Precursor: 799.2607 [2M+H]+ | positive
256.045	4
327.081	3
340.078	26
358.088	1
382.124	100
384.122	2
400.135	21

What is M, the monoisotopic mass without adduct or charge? 399.1264
Formula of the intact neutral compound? C17H22FN3O5S
Which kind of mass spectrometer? Bruker timsTOF Pro 2
Which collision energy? 60 eV
Collision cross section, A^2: 271.3
